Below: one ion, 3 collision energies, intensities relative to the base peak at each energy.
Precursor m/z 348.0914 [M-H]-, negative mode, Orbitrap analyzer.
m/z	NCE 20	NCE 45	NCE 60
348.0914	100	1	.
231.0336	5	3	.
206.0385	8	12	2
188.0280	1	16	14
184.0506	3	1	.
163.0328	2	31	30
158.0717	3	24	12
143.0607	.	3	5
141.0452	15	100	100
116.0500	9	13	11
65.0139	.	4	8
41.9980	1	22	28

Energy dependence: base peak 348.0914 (C18H14N5OS-) at low CE -> 141.0452 (C9H5N2-) at high CE.
- Assign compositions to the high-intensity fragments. 206.0385 C9H8N3OS-, 188.0280 C9H6N3S-, 163.0328 C8H7N2S-, 158.0717 C9H8N3-, 141.0452 C9H5N2-, 116.0500 C8H6N-, 41.9980 CNO-
- Formula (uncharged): C18H15N5OS
- Top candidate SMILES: Cc1ccc(-c2cc(C(=O)NN=Cc3c[nH]c4ccccc34)n[nH]2)s1
